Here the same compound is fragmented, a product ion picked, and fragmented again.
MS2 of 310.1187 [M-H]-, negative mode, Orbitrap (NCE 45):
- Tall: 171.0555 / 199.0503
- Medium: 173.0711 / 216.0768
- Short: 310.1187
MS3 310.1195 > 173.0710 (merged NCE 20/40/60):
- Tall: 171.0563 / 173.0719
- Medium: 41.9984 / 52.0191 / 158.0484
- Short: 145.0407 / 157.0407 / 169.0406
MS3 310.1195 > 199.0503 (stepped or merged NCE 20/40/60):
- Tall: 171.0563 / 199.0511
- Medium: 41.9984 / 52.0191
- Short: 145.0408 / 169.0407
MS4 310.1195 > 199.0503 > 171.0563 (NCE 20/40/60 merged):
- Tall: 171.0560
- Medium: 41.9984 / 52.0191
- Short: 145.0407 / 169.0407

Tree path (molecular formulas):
C17H16N3O3- -(C7H7NO2)-> C10H9N2O-
C17H16N3O3- -(C6H9NO)-> C11H7N2O2- -(CO)-> C10H7N2O-
What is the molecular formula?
C17H17N3O3
Which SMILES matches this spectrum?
O=C(CCc1nc(=O)c2ccccc2[nH]1)NCCc1ccco1
